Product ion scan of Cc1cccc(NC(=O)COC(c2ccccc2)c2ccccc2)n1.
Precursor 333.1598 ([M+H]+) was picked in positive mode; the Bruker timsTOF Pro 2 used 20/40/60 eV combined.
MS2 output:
masses = [167.086, 151.056, 165.070, 104.050, 149.058, 124.021, 147.091]
heights = [999, 194, 188, 67, 54, 32, 20]
ann = ["C13H11+", "", "C13H9+", "", "", "", ""]
Collision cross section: 174.3
